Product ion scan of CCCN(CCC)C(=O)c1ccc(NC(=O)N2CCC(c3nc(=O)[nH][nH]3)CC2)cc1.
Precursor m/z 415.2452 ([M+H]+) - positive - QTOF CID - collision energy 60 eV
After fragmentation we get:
dominant [above 30% of base peak] at m/z 120.0450 [C7H6NO+] 146.0243 [C8H4NO2+] 152.0824 [C7H10N3O+].
intermediate [5-30%] at m/z 90.0341 [C6H4N+] 92.0498 [C6H6N+] 109.0762 [C6H9N2+] 118.0293 [C7H4NO+] 124.0511 [C5H6N3O+] 169.1086 [C7H13N4O+] 195.0884 [C8H11N4O2+].
minor [below 5%] at m/z 82.0660 [C5H8N+] 98.0352 [C3H4N3O+] 167.0934 [C7H11N4O+].
CCS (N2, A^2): 195.9
